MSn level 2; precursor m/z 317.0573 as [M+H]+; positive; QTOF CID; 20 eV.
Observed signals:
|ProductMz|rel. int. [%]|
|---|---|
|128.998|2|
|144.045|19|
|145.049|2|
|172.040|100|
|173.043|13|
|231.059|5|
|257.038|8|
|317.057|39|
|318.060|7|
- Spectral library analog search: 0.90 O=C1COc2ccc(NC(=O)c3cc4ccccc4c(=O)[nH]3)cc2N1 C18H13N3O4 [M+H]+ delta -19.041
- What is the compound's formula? C13H11F3N2O2S
- Peak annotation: 257.038 C13H9N2O2S+
- Canonical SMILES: O=C(NCCSC(F)(F)F)c1cc2ccccc2c(=O)[nH]1
